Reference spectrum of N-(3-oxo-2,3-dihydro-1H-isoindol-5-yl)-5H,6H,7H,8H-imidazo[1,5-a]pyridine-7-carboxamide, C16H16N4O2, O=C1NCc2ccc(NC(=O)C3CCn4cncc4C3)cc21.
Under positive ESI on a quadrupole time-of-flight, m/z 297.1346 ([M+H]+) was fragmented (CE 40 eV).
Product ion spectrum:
strong (>30%): 121.076 [C7H9N2+] 149.072 [C8H9N2O+] 297.135 [C16H17N4O2+]
medium (5-30%): 77.039 [C6H5+] 81.045 [C4H5N2+] 94.065 [C6H8N+] 104.050 [C7H6N+] 119.061 [C7H7N2+] 147.056 [C8H7N2O+]
weak (<5%): 123.092 [C7H11N2+] 132.045 [C8H6NO+] 217.097 [C12H13N2O2+]
CCS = 178.7
